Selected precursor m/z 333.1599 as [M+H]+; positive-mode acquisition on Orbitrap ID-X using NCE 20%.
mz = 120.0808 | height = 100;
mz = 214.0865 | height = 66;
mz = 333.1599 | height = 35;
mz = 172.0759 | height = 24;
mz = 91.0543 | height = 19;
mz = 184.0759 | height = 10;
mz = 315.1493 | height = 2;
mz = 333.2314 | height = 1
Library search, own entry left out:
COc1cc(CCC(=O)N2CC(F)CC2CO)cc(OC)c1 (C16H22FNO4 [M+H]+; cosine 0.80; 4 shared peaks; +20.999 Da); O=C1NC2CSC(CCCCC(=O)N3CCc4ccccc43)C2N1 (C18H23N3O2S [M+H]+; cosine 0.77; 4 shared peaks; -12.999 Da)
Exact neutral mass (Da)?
332.1525
Which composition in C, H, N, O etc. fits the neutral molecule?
C21H20N2O2
Major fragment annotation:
214.0865 C13H12NO2+, 184.0759 C12H10NO+, 172.0759 C11H10NO+, 120.0808 C8H10N+, 91.0543 C7H7+
Substructure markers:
91.0543 = benzyl/tropylium
Compute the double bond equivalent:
13
Which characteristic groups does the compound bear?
amide; tertiary amine; benzene ring
Identify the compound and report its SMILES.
c1cc2c(c3c(NC(C)=O)cccc13)CN(Cc1ccccc1)CO2
